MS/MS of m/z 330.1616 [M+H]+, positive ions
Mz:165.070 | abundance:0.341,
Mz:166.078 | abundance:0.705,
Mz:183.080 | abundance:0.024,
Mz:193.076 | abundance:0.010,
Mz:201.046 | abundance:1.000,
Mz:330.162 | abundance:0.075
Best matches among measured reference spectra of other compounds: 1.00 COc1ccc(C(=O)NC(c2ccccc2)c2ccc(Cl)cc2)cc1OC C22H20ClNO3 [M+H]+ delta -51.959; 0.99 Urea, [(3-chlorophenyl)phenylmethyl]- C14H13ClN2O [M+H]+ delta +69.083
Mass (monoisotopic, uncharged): 329.1546
What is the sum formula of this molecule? C20H24ClNO
What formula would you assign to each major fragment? 201.046 C13H10Cl+, 166.078 C13H10+, 165.070 C13H9+
Fragment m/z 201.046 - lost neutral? C7H15NO
What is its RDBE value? 9
Report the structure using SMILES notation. N1(CCOC(c2ccccc2)c2ccc(Cl)cc2)CCCCC1
Name: cloperastine
Instrument: Orbitrap ID-X
Which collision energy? NCE 15/20/60 merged
